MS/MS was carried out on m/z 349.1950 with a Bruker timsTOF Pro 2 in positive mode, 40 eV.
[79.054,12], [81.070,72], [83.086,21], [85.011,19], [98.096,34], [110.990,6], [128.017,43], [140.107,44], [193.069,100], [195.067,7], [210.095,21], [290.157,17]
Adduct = [M+H]+
Formula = C19H28N2O2S
Fragments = 193.069 C11H13OS+; 140.107 C8H14NO+; 81.070 C6H9+
Smiles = CC(=O)NC1CCC(NC(=O)c2csc(C3CCCCC3)c2)CC1
